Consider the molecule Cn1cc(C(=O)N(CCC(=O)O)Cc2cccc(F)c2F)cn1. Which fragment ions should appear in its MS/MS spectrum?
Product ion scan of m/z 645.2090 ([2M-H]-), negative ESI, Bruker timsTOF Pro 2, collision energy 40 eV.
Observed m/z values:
strong (>30%): 250.0800 322.1011
medium (5-30%): 230.0738 120.0256
CCS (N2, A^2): 234.7
